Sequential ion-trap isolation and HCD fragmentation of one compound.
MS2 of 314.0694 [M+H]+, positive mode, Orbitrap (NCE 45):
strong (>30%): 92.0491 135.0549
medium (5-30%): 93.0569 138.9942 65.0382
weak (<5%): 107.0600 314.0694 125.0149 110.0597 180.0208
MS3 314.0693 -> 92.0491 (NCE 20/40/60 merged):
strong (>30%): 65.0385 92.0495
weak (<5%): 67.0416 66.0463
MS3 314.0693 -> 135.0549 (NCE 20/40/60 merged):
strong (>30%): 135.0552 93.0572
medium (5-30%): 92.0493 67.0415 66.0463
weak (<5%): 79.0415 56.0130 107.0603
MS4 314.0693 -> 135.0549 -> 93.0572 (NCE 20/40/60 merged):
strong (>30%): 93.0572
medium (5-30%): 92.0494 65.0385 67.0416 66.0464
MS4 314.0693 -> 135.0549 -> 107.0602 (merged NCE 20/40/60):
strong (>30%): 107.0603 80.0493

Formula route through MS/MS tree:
C16H13ClN3O2+ -(C10H7ClN2O2)-> C6H6N+
C16H13ClN3O2+ -(C9H6ClNO)-> C7H7N2O+ -(CNO)-> C6H7N+
C16H13ClN3O2+ -(C9H6ClNO)-> C7H7N2O+ -(CO)-> C6H7N2+
Elemental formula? C16H12ClN3O2
SMILES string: O=C(NCc1cccnc1)c1cc(-c2ccccc2Cl)on1
